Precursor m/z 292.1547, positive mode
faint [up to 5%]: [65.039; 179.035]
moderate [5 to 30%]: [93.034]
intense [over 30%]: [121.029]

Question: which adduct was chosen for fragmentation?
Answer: [M+H]+
Question: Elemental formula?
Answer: C16H21NO4
Question: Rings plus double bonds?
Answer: 7
Question: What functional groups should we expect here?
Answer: ester, amide, phenol, benzene ring
Question: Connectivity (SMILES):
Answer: CC1CCCCC1NC(=O)COC(=O)c1ccc(O)cc1
Question: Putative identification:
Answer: [(2-methylcyclohexyl)carbamoyl]methyl 4-hydroxybenzoate
Question: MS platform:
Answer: Bruker timsTOF Pro 2
Question: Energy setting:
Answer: stepped 20/40/60 eV
Question: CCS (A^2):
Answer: 173.5
